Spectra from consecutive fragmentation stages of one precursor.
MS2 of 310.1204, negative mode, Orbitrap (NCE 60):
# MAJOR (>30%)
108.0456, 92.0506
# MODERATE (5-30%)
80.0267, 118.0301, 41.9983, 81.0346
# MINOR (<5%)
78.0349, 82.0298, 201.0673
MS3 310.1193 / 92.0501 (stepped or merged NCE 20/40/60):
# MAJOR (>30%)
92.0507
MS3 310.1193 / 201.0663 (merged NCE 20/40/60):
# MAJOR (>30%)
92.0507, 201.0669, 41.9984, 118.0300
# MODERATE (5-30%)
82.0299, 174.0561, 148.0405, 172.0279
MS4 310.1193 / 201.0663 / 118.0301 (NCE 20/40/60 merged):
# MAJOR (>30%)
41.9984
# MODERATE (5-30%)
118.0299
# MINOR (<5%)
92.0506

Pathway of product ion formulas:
C17H16N3O3-, minus C11H10N2O3 gives C6H6N-
C17H16N3O3-, minus C6H7NO gives C11H9N2O2-, minus C4H5NO gives C7H4NO-
Which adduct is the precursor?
[M-H]-
Best-fit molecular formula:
C17H17N3O3
Give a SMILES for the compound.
Cn1c(C(=O)Nc2ccc(C(=O)NC3CC3)cc2)cccc1=O
